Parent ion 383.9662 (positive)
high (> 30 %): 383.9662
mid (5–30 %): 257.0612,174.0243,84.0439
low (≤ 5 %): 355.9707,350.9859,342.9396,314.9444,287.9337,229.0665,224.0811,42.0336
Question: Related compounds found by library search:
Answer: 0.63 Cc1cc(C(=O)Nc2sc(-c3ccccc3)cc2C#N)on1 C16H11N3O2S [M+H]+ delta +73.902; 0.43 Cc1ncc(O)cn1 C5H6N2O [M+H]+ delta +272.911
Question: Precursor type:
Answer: [M+H]+
Question: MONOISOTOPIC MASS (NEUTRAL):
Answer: 382.9589
Question: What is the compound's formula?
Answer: C13H10IN3OS
Question: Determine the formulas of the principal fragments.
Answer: 355.9707 C12H11IN3S+; 257.0612 C13H11N3OS+; 174.0243 C9H6N2S+; 84.0439 C4H6NO+
Question: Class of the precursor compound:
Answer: Azoles / Thiazoles
Question: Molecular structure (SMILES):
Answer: CC1=NN(c2nc(-c3ccc(I)cc3)cs2)C(=O)C1
Question: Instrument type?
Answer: Orbitrap ID-X
Question: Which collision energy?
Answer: NCE 20
